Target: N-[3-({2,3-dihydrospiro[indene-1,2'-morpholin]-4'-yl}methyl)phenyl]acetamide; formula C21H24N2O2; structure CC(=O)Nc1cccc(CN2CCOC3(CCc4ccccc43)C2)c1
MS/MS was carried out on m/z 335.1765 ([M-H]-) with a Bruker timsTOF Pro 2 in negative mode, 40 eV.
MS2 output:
105.058 2 C7H7N-, 106.068 3 C7H8N-, 130.043 3 C9H6O-, 131.061 4 C8H7N2-
132.046 12 C8H6NO-, 133.077 3 C8H9N2-, 147.069 81 C9H9NO-, 159.055 4 C9H7N2O-
161.071 5 C9H9N2O-, 165.104 22 C9H13N2O-, 207.114 3 C11H15N2O2-, 335.177 100 C21H23N2O2-
CCS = 187.2
